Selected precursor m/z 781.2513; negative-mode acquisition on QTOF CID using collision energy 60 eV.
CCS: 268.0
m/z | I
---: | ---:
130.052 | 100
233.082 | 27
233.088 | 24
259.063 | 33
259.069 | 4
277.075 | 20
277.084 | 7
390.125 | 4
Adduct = [2M-H]-
Formula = C19H22ClN3O4
Name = 4-{2-[1-(3-chloro-4-methylphenyl)-3,5-dimethyl-1H-pyrazol-4-yl]acetyl}morpholine-3-carboxylic acid
Smiles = Cc1ccc(-n2nc(C)c(CC(=O)N3CCOCC3C(=O)O)c2C)cc1Cl
